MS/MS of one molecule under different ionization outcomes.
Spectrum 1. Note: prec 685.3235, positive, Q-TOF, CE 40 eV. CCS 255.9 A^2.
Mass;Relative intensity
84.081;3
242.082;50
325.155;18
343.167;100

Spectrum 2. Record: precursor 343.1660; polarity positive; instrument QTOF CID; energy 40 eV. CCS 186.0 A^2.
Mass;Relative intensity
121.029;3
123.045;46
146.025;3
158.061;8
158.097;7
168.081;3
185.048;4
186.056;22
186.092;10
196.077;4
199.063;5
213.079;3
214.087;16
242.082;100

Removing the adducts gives 342.1581 from 685.3235 as [2M+H]+; 342.1587 from 343.1660 as [M+H]+.
Proposed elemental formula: C19H22N2O4. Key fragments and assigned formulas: from the [2M+H]+ precursor, 343.167 C19H23N2O4+; 325.155 C19H21N2O3+; 242.082 C14H12NO3+. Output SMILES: C1C(O)CCCN1C(=O)c1cccc(NC(=O)c2ccc(CC)o2)c1.
